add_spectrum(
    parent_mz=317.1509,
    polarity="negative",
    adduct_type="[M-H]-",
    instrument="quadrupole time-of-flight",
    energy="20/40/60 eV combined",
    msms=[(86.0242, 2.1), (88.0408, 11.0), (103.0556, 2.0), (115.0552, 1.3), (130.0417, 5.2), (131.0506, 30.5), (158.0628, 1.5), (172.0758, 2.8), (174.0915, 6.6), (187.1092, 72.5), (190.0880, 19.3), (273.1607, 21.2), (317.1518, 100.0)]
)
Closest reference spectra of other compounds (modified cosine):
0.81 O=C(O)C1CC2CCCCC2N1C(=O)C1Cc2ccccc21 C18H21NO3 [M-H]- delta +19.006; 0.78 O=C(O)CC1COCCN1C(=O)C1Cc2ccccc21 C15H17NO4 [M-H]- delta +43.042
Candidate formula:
C17H22N2O4
Molecular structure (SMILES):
CN(CC(=O)O)CC1CN(C(=O)C2Cc3ccccc32)CCO1
